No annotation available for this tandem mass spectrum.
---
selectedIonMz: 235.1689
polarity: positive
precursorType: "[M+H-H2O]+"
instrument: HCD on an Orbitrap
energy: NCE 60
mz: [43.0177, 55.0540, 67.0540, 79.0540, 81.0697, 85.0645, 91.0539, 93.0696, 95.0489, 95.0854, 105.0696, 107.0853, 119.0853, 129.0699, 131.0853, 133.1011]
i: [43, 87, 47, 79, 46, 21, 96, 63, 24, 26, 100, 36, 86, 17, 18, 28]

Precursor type [M+H-H2O]+; M(neutral) = 235.1689 + 17.0033 = 252.1722 Da.
5 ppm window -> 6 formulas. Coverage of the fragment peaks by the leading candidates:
C15H24O3 -1.4 ppm, 98%
C10H25ClN4O +2.0 ppm, 11%
C9H25N4O2P +2.7 ppm, 41%
C8H24N6OS -4.1 ppm, 25%
C8H21FN6O2 +4.7 ppm, 51%
Fragment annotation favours C15H24O3, with a -1.4 ppm error and RDBE of 4.
Subformula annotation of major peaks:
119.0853 C9H11+, loss of C6H12O2
105.0696 C8H9+, loss of C7H14O2
93.0696 C7H9+, loss of C8H14O2
91.0539 C7H7+, loss of C8H16O2
79.0540 C6H7+, loss of C9H16O2
67.0540 C5H7+, loss of C10H16O2
55.0540 C4H7+, loss of C11H16O2
Into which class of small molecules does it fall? Lipids and lipid-like molecules > Fatty Acyls > Fatty acids and conjugates
Formula C15H24O3 - structure C=C(C=CC(CCC(=O)O)C(C)C)CCC(C)=O.
